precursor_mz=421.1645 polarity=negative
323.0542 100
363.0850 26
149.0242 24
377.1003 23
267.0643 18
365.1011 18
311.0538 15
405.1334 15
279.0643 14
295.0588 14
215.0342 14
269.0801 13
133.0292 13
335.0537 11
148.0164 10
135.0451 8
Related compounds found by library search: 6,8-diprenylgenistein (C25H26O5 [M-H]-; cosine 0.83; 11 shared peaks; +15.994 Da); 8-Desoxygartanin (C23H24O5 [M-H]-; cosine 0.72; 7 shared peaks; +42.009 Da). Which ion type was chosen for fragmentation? [M-H]-. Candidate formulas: C12H31ClN6O6S (+0.8 ppm), C25H26O6 (-2.8 ppm), C16H33F2O6PS (+3.4 ppm), C21H23ClN8 (-3.9 ppm), C14H31FN2O9S (-3.9 ppm); 87 CHNOPSFCl formulas within 5 ppm. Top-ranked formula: C25H26O6. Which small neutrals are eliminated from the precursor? C4H8 (butene) to 365.1011. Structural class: Phenylpropanoids and polyketides > Isoflavonoids > Isoflavans. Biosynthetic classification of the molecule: Shikimates and Phenylpropanoids / Isoflavonoids. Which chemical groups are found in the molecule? phenol; benzene ring; prenyl. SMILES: Oc1cc(-c2coc3c(CC=C(C)C)c(O)c(CC=C(C)C)c(O)c3c2=O)ccc1O. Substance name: 6,8-Diprenylorobol. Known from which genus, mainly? Millettia. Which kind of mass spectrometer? Orbitrap ID-X. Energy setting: NCE 60.
